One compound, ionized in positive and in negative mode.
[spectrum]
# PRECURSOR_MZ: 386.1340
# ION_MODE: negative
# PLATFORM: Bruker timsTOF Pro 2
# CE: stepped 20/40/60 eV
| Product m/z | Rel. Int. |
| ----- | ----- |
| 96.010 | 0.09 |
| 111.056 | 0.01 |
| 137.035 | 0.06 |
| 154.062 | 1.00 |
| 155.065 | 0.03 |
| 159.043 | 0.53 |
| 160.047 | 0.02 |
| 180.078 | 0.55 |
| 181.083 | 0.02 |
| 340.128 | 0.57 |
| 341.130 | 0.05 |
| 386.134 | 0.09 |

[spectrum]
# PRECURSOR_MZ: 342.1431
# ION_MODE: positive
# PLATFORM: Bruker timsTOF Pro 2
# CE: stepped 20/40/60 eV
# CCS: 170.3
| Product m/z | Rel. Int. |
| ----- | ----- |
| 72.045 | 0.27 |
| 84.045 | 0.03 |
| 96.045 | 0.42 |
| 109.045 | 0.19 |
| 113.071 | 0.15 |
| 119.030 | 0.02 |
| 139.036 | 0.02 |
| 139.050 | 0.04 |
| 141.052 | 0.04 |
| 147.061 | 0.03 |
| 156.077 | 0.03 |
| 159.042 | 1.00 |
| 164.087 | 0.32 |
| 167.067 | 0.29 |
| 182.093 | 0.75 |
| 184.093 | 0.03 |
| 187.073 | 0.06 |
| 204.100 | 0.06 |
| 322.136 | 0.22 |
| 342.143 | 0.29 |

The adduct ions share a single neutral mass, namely 341.1358 from 386.1340 as [M+HCOO]-, 341.1358 from 342.1431 as [M+H]+.
{"formula": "C16H18F3N3O2", "fragments": "from the [M+H]+ precursor, 182.093 C8H12N3O2+, 167.067 C10H9F2+, 164.087 C10H11FN+, 159.042 C8H6F3+, 96.045 C5H6NO+", "smiles": "Cc1cc(CNC(=O)NC(C)Cc2ccc(C(F)(F)F)cc2)on1"}
